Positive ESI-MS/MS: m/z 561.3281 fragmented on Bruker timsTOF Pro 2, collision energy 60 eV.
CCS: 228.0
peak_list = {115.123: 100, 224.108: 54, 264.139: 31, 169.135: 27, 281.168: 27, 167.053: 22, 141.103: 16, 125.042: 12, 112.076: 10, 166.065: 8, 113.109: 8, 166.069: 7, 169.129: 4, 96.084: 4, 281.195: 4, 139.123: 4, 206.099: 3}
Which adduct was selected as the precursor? [2M+H]+. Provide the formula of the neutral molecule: C15H21FN2O2. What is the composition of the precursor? C30H43F2N4O4+. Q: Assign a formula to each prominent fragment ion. 224.108 C12H15FNO2+, 169.135 C9H17N2O+, 141.103 C7H13N2O+, 139.123 C8H15N2+, 115.123 C6H15N2+, 113.109 C6H13N2+, 112.076 C6H10NO+, 96.084 C6H10N+. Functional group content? amide, secondary amine, benzene ring, piperazine, aryl fluoride. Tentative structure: CC1CN(C(=O)CCOc2ccc(F)cc2)CC(C)N1. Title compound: 1-(3,5-dimethylpiperazin-1-yl)-3-(4-fluorophenoxy)propan-1-one.
